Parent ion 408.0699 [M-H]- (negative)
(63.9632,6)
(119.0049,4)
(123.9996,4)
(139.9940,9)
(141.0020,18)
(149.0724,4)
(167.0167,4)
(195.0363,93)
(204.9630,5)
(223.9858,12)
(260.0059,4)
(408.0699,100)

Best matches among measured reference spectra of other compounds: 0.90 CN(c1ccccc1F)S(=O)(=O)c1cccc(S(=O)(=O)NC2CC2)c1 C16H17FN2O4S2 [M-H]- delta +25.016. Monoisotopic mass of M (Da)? 409.0766. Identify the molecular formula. C17H19N3O5S2. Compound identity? N-cyclopropyl-3-({3-methyl-1H,2H,3H-pyrido[2,3-b][1,4]oxazin-1-yl}sulfonyl)benzene-1-sulfonamide. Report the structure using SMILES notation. CC1CN(S(=O)(=O)c2cccc(S(=O)(=O)NC3CC3)c2)c2cccnc2O1. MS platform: Bruker timsTOF Pro 2. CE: stepped 20/40/60 eV. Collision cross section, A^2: 186.1.
